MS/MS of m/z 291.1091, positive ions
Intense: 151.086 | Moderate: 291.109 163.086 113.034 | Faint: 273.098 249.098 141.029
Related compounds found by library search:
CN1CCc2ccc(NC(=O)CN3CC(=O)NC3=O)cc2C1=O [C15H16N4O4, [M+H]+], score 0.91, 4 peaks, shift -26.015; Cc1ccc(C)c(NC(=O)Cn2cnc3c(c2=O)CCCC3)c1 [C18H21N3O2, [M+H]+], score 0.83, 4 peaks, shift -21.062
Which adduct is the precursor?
[M+H]+
Which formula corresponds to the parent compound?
C13H14N4O4
Assign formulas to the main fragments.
163.086 C9H11N2O+, 151.086 C8H11N2O+, 141.029 C5H5N2O3+, 113.034 C4H5N2O2+
What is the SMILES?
CC(=O)Nc1ccc(NC(=O)CN2CC(=O)NC2=O)cc1
Which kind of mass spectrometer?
Orbitrap ID-X
Collision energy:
NCE 15%
